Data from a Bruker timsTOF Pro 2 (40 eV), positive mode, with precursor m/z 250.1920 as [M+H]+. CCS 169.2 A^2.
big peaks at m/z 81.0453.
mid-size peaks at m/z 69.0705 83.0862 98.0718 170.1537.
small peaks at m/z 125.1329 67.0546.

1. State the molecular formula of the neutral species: C14H23N3O
2. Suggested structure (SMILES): CC1CC(C(=O)NCc2ncc[nH]2)CC(C)(C)C1
